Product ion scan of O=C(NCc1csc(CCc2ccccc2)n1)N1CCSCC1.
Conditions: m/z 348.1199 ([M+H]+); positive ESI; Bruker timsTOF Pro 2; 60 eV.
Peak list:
STRONG [over 30%]: 70.9949 [C3H3S+]; 168.0815; 202.0691 [C12H12NS+]; 91.0543 [C7H7+]; 132.0811. MEDIUM [5 to 30%]: 104.0529 [C4H10NS+]; 161.0427; 70.0286 [C3H4NO+]; 105.0701 [C8H9+]; 128.0628; 76.0214 [C2H6NS+]; 87.0262 [C4H7S+].
